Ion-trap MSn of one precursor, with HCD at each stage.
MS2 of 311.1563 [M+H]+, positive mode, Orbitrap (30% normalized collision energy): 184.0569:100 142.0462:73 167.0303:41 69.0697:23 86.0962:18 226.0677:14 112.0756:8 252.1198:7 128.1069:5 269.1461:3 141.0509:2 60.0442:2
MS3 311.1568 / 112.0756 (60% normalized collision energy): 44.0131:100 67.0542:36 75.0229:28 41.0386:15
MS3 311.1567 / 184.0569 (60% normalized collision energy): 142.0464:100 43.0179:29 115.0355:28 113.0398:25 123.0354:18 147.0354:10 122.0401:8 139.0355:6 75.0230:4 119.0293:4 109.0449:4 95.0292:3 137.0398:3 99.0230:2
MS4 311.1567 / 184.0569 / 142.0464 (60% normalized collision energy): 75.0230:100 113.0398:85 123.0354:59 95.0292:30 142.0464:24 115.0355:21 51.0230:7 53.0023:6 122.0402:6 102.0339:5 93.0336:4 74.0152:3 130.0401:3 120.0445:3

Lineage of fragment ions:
C16H21F2N2O2+, minus C10H11F2NO gives C6H10NO+
C16H21F2N2O2+, minus C7H13NO gives C9H8F2NO+, minus C2H2O gives C7H6F2N+
Give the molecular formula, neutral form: C16H20F2N2O2. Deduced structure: CC(=O)NC(CC(=O)NC1CCCC1)c1c(F)cccc1F.
